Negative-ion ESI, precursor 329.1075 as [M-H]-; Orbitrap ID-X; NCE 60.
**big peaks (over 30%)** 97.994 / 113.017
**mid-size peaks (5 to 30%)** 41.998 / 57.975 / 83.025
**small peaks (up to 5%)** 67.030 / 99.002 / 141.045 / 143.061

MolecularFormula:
C16H18N4O2S
Which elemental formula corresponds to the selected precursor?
C16H17N4O2S-
Major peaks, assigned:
113.017 C4H5N2S-; 97.994 C3H2N2S-; 83.025 C3H3N2O-; 41.998 CNO-
Structure, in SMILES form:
C=CCNC(=O)CNC(=O)c1cccc(-n2ccnc2SC)c1
